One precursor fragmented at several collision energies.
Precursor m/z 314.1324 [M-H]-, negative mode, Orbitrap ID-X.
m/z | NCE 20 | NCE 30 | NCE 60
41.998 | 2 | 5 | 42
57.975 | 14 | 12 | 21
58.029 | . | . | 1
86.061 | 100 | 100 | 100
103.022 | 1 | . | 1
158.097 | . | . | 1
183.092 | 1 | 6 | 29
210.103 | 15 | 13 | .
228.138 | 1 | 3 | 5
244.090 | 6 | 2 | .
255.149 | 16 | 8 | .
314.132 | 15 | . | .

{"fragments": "86.061 C4H8NO-, 57.975 CNS-, 41.998 CNO-", "formula": "C17H21N3OS", "smiles": "C(#N)C1(c2ccc(NC(=S)NC(=O)CCC)cc2)CCCC1"}
